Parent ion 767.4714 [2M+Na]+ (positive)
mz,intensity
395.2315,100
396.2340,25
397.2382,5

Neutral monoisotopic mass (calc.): 372.2413. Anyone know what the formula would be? C22H32N2O3. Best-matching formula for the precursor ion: C44H64N4NaO6+. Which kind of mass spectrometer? Bruker timsTOF Pro 2. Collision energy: 60 eV. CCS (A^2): 289.0.
